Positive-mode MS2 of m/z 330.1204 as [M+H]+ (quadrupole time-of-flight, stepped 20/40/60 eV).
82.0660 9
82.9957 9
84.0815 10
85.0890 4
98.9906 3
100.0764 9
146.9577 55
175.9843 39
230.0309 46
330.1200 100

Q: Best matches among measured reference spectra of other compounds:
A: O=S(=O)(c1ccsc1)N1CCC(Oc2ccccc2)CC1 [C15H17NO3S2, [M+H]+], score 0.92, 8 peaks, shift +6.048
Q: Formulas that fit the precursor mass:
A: C13H17F2N5OS (+2.8 ppm), C15H23NO3S2 (+3.6 ppm), C10H24ClN5OS2 (+6.2 ppm), C9H20ClN5O6 (+8.8 ppm); 52 CHNOPSFCl formulas within 10 ppm
Q: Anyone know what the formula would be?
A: C15H23NO3S2
Q: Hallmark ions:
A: 84.0815 = tetrahydropyridinium (piperidine type)
Q: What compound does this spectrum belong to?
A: 4-(cyclopentylmethoxy)-1-(thiophene-3-sulfonyl)piperidine
Q: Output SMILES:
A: O=S(=O)(c1ccsc1)N1CCC(OCC2CCCC2)CC1
